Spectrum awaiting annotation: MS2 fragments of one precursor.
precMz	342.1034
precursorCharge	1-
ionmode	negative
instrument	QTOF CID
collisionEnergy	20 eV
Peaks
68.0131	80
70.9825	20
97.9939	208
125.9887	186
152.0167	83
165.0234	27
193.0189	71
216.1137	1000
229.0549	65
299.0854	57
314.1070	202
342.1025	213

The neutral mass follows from [M-H]- as 342.1034 + 1.0073 = 343.1107 Da.
Mass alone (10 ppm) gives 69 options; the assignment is C16H17N5O2S, error +1.1 ppm, RDBE 11.
Fragment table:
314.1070 C15H16N5OS-, loss of carbon monoxide (CO)
229.0549 C11H9N4S-, loss of C5H7NO2
193.0189 C7H5N4OS-, loss of C9H11NO
97.9939 C3H2N2S-, loss of C13H14N3O2
68.0131 C3H2NO-, loss of C13H14N4OS
The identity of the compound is CCc1ccccc1NC(=O)CN(C)c1nnc(-c2ccon2)s1, formula C16H17N5O2S.
